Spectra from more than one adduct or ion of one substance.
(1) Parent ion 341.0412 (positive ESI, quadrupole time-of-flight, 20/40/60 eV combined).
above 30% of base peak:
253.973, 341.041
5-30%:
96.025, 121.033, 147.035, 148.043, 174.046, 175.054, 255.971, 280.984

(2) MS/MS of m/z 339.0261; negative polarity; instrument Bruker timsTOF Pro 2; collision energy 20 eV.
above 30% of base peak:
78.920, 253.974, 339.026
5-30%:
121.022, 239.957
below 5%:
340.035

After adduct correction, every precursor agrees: 340.0339 from 341.0412 as [M+H]+; 340.0334 from 339.0261 as [M-H]-.
formula: C13H14BrFN4O
fragments: from the [M+H]+ precursor, 280.984 C10H7BrFN4+; 253.973 C9H6BrFN3+; 174.046 C9H5FN3+; 147.035 C8H4FN2+; 96.025 C5H3FN+
smiles: CCCNC(=O)Cn1cc(Br)c(-c2ccc(F)cn2)n1
name: 2-[4-bromo-3-(5-fluoropyridin-2-yl)-1H-pyrazol-1-yl]-N-propylacetamide
